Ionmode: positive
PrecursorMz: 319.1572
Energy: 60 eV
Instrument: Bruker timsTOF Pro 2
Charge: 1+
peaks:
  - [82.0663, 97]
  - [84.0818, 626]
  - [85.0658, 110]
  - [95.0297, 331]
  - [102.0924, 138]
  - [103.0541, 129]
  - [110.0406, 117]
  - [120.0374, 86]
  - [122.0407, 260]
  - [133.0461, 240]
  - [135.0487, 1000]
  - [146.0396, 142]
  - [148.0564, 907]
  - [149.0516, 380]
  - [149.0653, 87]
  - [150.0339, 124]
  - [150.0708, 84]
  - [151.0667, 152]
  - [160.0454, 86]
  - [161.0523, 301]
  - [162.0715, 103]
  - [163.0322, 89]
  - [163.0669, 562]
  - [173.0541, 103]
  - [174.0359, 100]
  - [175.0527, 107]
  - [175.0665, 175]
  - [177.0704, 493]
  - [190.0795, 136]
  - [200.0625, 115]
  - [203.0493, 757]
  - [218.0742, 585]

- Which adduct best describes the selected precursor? [M+H]+
- Elemental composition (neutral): C16H19FN4O2
- Structure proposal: c1cc(-c2cc(NC(=O)N3CCCC3CO)nn2C)ccc1F
